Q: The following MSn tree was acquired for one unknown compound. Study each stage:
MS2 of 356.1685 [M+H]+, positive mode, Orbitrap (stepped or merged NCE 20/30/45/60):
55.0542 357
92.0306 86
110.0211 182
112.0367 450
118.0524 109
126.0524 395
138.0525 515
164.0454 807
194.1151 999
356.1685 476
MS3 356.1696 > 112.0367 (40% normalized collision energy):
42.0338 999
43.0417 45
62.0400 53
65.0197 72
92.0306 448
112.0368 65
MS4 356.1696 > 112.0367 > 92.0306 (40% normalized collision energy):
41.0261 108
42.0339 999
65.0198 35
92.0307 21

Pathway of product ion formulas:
C16H21F3N5O+ -(C13H16N4O)-> C3H5F3N+ -(FH)-> C3H4F2N+
Formula	C16H20F3N5O
Smiles	CC(NC(=O)c1cc2ncccn2n1)C1CCN(CC(F)(F)F)CC1
